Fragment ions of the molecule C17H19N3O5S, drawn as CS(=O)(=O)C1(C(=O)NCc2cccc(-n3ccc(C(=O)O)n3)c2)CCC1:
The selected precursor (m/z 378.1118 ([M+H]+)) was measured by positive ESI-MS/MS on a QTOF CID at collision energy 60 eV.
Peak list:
M/Z        Abund      assignment
89.040     11         C7H5+
103.056    11
128.050    18         C9H6N+
129.057    12
130.067    21
140.050    11         C10H6N+
143.063    11
144.070    11
155.061    100        C10H7N2+
168.069    21
170.072    17         C10H8N3+
183.056    41
195.093    20
198.066    32         C11H8N3O+
201.067    34
226.062    19
